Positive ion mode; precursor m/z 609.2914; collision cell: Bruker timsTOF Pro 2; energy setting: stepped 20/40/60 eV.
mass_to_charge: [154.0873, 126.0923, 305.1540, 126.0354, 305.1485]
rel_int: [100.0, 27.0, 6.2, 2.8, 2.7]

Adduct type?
[2M+H]+
Proposed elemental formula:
C16H20N2O4
Note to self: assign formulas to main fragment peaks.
154.0873 C8H12NO2+, 126.0923 C7H12NO+
Structure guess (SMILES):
Cc1cc(NC(=O)CN2CCCCCC2=O)cc(C(=O)O)c1
